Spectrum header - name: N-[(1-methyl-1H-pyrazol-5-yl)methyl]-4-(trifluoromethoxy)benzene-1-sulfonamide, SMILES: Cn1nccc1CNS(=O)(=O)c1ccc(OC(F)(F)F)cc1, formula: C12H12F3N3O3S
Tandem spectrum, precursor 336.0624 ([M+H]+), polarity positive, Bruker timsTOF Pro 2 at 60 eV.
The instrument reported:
ions:
  75.024: 8
  81.045: 18
  82.053: 13  # C4H6N2+
  83.061: 36  # C4H7N2+
  95.030: 38
  95.061: 100
  96.057: 36
  110.072: 67  # C5H8N3+
Collision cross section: 174.2
